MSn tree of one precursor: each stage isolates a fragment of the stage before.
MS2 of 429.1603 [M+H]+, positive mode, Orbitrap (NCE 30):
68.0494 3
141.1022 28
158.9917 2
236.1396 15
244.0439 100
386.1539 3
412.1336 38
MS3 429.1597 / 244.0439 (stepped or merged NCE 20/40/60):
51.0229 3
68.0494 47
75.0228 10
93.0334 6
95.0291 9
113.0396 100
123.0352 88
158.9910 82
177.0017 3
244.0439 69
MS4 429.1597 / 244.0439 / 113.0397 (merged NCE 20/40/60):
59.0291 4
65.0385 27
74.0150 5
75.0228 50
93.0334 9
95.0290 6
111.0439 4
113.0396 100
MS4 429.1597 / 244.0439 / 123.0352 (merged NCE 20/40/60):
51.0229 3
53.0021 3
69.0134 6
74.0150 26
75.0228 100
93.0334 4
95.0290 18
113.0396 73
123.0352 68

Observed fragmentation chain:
C18H26FN4O5S+, minus C8H15N3O2 gives C10H11FNO3S+, minus C7H2FO gives C3H9NO2S+
FORMULA	C18H25FN4O5S
SMILES	NC(=O)N1CCCC(CNC(=O)C2CC(O)CN2S(=O)(=O)c2ccc(F)cc2)C1
